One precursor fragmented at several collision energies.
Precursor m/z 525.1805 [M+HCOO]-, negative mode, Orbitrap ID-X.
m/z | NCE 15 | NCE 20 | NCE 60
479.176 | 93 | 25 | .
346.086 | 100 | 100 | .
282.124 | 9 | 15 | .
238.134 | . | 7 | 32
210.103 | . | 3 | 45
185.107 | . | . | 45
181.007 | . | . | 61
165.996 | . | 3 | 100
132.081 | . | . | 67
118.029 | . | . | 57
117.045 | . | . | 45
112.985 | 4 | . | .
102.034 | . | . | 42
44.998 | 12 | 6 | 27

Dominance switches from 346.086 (C16H16N3O4S-) to 165.996 (C7H4NO2S-) across the collision energy range.
Assign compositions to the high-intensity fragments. 479.176 C25H27N4O4S-, 346.086 C16H16N3O4S-, 238.134 C15H16N3-, 181.007 C7H5N2O2S-, 165.996 C7H4NO2S-, 132.081 C9H10N-, 118.029 C7H4NO-, 102.034 C7H4N-. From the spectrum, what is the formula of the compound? C25H28N4O4S. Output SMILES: CC(NC(=O)C1CCN(S(=O)(=O)c2ccc(C#N)cc2)CC1)C(=O)N1CCCc2ccccc21. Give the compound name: 1-(4-CYANOBENZENESULFONYL)-N-[1-OXO-1-(1,2,3,4-TETRAHYDROQUINOLIN-1-YL)PROPAN-2-YL]PIPERIDINE-4-CARBOXAMIDE.
